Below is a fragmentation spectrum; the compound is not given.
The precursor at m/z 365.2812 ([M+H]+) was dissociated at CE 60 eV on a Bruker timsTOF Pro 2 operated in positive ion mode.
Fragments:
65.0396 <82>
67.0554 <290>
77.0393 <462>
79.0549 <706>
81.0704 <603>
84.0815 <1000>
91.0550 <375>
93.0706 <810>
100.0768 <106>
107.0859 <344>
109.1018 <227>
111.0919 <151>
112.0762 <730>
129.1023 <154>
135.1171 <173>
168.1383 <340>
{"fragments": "112.0762 C6H10NO+, 93.0706 C7H9+, 84.0815 C5H10N+", "formula": "C21H36N2O3", "smiles": "CC(C)(C)C(=O)N1CCCC(C(=O)NC2CCOC3(CCCCC3)C2)C1"}
